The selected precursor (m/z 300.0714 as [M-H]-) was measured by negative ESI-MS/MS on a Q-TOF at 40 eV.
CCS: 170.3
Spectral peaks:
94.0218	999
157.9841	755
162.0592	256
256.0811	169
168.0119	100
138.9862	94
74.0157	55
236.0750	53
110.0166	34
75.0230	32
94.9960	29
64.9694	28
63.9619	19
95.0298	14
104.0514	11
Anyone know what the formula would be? C13H16FNO4S. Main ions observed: 256.0811 C12H15FNO2S-, 168.0119 C7H6NO2S-, 162.0592 C6H12NO2S-, 157.9841 C6H3FO2S-, 94.0218 C6H3F-. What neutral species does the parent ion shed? CO2 (carbon dioxide) to 256.0811. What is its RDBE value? 6. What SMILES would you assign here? CC(C1CC1)N(C)S(=O)(=O)c1ccc(C(=O)O)cc1F. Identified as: 4-[(1-cyclopropylethyl)(methyl)sulfamoyl]-3-fluorobenzoic acid.
